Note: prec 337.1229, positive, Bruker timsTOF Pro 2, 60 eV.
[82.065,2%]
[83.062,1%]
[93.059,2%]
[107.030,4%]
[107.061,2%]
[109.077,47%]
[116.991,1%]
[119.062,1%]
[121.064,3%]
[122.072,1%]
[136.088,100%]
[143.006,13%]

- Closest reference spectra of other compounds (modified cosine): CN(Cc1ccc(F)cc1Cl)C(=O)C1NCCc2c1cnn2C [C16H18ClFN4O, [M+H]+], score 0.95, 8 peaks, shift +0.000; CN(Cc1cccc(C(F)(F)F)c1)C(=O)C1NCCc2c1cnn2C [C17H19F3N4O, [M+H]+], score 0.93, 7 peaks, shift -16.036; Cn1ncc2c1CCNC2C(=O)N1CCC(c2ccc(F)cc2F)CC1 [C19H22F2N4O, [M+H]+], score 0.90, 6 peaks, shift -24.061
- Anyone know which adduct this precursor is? [M+H]+
- Which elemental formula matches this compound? C16H18ClFN4O
- Determine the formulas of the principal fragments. 143.006 C7H5ClF+; 107.030 C7H4F+
- Sum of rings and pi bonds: 9
- Please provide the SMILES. CN(Cc1ccc(Cl)c(F)c1)C(=O)C1NCCc2c1cnn2C
